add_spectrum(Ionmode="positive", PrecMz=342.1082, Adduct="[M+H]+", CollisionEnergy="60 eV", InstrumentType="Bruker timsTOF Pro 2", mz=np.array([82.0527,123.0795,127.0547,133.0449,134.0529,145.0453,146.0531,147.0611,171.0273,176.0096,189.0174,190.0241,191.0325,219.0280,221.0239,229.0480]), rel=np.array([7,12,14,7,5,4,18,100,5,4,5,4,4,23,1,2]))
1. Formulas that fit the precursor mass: C13H19F3NO4P (+1.6 ppm), C10H18ClF2N7S (+2.4 ppm), C18H16FN3OS (+3.3 ppm), C18H11N7O (-4.6 ppm); 79 CHNOPSFCl formulas within 10 ppm
2. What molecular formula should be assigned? C18H16FN3OS
3. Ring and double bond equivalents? 12
4. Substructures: amide; benzene ring; thiophene; pyrimidine; aryl fluoride
5. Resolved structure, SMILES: Cc1nccc(CNC(=O)c2cc(-c3ccc(F)cc3)c(C)s2)n1
